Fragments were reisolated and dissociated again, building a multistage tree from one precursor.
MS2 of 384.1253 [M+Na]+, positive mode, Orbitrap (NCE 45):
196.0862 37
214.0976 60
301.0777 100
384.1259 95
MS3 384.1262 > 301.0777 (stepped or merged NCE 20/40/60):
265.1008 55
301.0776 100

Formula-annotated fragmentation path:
C19H23NNaO4S+ -(C3H8NaO)-> C16H15NO3S+
Empirical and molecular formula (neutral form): C19H23NO4S
What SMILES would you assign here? CCOC(=O)c1c(N2C(=O)C3CC(C)=C(C)CC3C2=O)sc(C)c1C
